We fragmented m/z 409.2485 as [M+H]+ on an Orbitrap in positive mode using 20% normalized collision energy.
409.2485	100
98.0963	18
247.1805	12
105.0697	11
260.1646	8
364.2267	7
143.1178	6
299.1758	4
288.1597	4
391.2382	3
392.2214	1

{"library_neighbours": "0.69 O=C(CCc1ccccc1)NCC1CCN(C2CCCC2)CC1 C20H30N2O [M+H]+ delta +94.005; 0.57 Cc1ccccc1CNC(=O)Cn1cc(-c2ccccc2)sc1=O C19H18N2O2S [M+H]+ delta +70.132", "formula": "C25H32N2O3", "groups": "amide, methoxy, benzene ring, piperidine", "smiles": "COc1ccc(CCC(=O)N2CCCC(C)(C(=O)NCc3ccccc3C)C2)cc1", "name": "1-[3-(4-METHOXYPHENYL)PROPANOYL]-3-METHYL-N-[(2-METHYLPHENYL)METHYL]PIPERIDINE-3-CARBOXAMIDE"}
